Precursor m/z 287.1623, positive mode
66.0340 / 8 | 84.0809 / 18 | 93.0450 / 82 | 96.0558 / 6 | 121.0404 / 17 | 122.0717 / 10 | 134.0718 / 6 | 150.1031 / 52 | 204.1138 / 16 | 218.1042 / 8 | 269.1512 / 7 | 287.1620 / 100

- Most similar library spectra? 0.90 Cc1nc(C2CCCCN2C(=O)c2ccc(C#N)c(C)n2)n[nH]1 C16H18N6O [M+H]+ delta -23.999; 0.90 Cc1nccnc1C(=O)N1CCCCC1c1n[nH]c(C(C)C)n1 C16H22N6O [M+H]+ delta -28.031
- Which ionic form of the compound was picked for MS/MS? [M+H]+
- Which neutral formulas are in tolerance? C14H18N6O (+2.8 ppm), C18H22O3 (-6.5 ppm), C9H18F4N6 (+7.4 ppm), C13H22N2O5 (+7.5 ppm), C16H27ClS (+9.9 ppm); 20 CHNOPSFCl formulas within 10 ppm
- Suggest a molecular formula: C14H18N6O
- Notable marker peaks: 84.0809 = tetrahydropyridinium (piperidine type)
- Substance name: 2-methyl-3-[2-(5-methyl-1H-1,2,4-triazol-3-yl)piperidine-1-carbonyl]pyrazine
- Putative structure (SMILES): Cc1nc(C2CCCCN2C(=O)c2nccnc2C)n[nH]1
- MS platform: Bruker timsTOF Pro 2
- CE: 20/40/60 eV combined
- CCS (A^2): 165.3
